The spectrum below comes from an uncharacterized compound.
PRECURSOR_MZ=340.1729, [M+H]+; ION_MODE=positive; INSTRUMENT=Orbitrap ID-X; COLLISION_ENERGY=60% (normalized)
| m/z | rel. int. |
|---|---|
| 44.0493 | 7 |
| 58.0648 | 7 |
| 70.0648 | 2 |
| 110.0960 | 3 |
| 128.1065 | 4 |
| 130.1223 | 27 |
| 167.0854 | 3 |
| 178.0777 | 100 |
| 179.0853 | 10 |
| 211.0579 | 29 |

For [M+H]+ the neutral molecule weighs 340.1729 - 1.0073 = 339.1656.
Within 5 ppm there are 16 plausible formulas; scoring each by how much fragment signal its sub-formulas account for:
C21H25NOS -0.2 ppm, 100%
C13H29N3O3S2 +1.7 ppm, 83%
C16H20F3N5 -4.3 ppm, 64%
Scoring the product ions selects C21H25NOS (mass error -0.2 ppm, RDBE 10).
So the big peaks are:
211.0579 C14H11S+, loss of C7H15NO
179.0853 C14H11+, loss of C7H15NOS
178.0777 C14H10+, loss of C7H16NOS
130.1223 C7H16NO+, loss of C14H10S
44.0493 C2H6N+, loss of C19H20OS
Possible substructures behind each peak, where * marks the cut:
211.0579 *C1c2ccccc2CSc2ccccc21
130.1223 *OC1CCCN(C)CC1
Hence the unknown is CN1CCCC(OC2c3ccccc3CSc3ccccc32)CC1, corresponding to C21H25NOS.
